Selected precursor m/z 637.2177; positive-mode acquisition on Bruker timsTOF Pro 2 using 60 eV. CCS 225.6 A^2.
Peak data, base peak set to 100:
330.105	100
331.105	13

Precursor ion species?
[2M+Na]+
Which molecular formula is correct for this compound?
C12H16F3N3O3
